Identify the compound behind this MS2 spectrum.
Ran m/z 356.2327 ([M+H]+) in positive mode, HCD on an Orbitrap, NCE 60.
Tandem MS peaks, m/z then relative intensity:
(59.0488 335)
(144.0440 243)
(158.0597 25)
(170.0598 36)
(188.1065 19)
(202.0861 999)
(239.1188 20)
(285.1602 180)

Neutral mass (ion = [M+H]+): 356.2327 - 1.0073 = 355.2254 Da.
How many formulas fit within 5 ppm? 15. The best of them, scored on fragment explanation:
C11H27F2N9O2 -0.4 ppm, 85%
C21H29N3O2 -1.6 ppm, 100%
C13H31ClFN7O -2.4 ppm, 83%
C14H29N9S -3.5 ppm, 66%
C16H32F3N3S -4.2 ppm, 63%
Since C21H29N3O2 explains more fragment intensity than any rival, it was chosen (-1.6 ppm, RDBE 9).
Fragment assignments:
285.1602 C17H21N2O2+, loss of pyrrolidine (C4H9N)
202.0861 C12H12NO2+, loss of C9H18N2
170.0598 C11H8NO+, loss of C10H22N2O
144.0440 C9H6NO+, loss of C12H24N2O
59.0488 C3H7O+, loss of C18H23N3O
Substructures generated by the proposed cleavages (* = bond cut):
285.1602 *CC1CCCN1C(=O)c1cn(CCOC)c2ccccc12
202.0861 *C(=O)c1cn(CCOC)c2ccccc12
170.0598 *CCn1cc(C(*)=O)c2ccccc21
144.0440 *C(=O)c1cn(*)c2ccccc12
The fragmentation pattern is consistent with C1CCN(CC2CCCN2C(=O)c2cn(CCOC)c3ccccc23)C1, formula C21H29N3O2.
